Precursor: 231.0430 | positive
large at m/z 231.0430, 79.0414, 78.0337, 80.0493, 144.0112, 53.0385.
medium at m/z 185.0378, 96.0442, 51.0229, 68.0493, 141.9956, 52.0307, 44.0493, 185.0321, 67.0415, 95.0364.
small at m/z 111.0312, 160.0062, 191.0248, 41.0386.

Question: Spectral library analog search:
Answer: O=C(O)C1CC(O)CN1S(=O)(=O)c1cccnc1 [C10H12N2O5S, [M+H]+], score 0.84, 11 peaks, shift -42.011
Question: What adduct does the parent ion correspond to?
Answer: [M+H]+
Question: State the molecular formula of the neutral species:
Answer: C8H10N2O4S
Question: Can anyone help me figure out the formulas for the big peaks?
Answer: 185.0378 C7H9N2O2S+; 144.0112 C5H6NO2S+; 141.9956 C5H4NO2S+; 80.0493 C5H6N+; 79.0414 C5H5N+; 78.0337 C5H4N+; 44.0493 C2H6N+
Question: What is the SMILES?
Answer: CN(CC(=O)O)S(=O)(=O)c1cccnc1
Question: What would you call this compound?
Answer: 2-(N-methylpyridine-3-sulfonamido)acetic acid
Question: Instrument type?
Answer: Orbitrap ID-X, MSn scans merged into one pseudo-MS2
Question: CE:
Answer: merged NCE 20/30/40/45/60
